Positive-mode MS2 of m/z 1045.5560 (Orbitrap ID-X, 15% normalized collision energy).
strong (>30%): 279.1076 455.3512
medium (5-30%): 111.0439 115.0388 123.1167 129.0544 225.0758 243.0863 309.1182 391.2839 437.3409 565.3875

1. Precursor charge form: [M+H]+
2. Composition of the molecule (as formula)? C52H84O21
3. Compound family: Lipids and lipid-like molecules > Prenol lipids
4. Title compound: Jujuboside B
5. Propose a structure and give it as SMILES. CC(C)=CC1CC(C)(O)C2C3CCC4C5(C)CCC(OC6OCC(O)C(OC7OC(CO)C(O)C(O)C7OC7OCC(O)C(O)C7O)C6OC6OC(C)C(O)C(O)C6O)C(C)(C)C5CCC4(C)C34COC2(C4)O1
